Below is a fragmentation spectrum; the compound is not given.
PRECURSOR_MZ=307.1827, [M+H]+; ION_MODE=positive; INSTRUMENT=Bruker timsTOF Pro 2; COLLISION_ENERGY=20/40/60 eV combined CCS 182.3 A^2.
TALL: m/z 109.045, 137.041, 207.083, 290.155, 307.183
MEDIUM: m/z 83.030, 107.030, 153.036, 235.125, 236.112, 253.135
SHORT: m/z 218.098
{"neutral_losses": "H3N (ammonia) to 290.155", "formula": "C17H23FN2O2", "smiles": "C(OCC1CC1)c1cc(C(=O)N2CCCC(N)C2)ccc1F"}
